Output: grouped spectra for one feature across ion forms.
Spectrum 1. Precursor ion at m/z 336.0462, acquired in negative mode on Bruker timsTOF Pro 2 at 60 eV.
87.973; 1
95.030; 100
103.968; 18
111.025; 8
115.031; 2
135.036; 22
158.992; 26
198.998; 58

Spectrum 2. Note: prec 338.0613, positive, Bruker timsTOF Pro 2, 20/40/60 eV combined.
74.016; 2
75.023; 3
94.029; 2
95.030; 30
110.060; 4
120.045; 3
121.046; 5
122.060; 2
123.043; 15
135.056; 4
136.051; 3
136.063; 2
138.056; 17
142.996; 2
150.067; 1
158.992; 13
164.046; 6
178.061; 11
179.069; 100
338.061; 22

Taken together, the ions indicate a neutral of 337.0535 from 336.0462 as [M-H]-; 337.0540 from 338.0613 as [M+H]+.
Formula: C14H12FN3O4S
Fragments: from the [M-H]- precursor, 158.992 C6H4FO2S-, 95.030 C6H4F-
Smiles: c1(C)cc(-c2nnc(NS(=O)(=O)c3ccc(F)cc3)o2)c(C)o1
Name: N-[5-(2,5-dimethylfuran-3-yl)-1,3,4-oxadiazol-2-yl]-4-fluorobenzene-1-sulfonamide
